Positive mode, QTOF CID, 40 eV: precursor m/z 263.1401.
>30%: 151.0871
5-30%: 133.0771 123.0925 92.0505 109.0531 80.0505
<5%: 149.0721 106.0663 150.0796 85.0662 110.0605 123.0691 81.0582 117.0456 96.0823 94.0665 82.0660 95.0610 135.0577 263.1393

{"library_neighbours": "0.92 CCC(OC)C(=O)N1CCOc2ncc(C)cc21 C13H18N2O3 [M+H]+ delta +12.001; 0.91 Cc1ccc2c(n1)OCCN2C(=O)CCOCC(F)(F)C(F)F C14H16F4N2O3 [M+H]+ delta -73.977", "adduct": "[M+H]+", "candidate_formulas": "C12H23O4P (-2.2 ppm), C14H18N2O3 (+4.1 ppm), C12H15FN6 (-5.3 ppm), C9H19ClN6O (+7.4 ppm); 13 CHNOPSFCl formulas within 10 ppm", "formula": "C14H18N2O3", "smiles": "Cc1ccc2c(n1)OCCN2C(=O)C1CCOCC1", "name": "6-methyl-1-(oxane-4-carbonyl)-1H,2H,3H-pyrido[2,3-b][1,4]oxazine"}
